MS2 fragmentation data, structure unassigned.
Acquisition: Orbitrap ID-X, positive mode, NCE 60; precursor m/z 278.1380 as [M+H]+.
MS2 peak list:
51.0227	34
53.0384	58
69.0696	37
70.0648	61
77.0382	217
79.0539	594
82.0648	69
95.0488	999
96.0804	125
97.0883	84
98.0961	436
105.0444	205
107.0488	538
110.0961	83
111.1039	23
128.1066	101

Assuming [M+H]+, what neutral mass results? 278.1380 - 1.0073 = 277.1307 Da.
9 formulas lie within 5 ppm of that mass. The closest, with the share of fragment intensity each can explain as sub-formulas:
C9H20N5O3P +1.3 ppm, 94%
C15H19NO4 -2.5 ppm, 94%
C8H16FN7O3 +3.1 ppm, 94%
C8H19N7O2S -4.9 ppm, 94%
Coverage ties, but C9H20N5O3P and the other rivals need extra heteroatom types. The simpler C15H19NO4 is right (-2.5 ppm; RDBE 7).
Fragment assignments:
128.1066 C7H14NO+, loss of C8H6O3
110.0961 C7H12N+, loss of C8H8O4
107.0488 C7H7O+, loss of C8H13NO3
98.0961 C6H12N+, loss of C9H8O4
97.0883 C6H11N+, loss of C9H9O4
96.0804 C6H10N+, loss of C9H10O4
95.0488 C6H7O+, loss of C9H13NO3
79.0539 C6H7+, loss of C9H13NO4
77.0382 C6H5+, loss of C9H15NO4; phenyl
Bond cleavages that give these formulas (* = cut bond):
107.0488 *COc1ccccc1
98.0961 *C1C(C)CCCN1*
97.0883 *C1C(C)CCCN1*
96.0804 *C1C(C)CCCN1*
Final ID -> CC1CCCN(C(=O)COc2ccccc2)C1C(=O)O | C15H19NO4
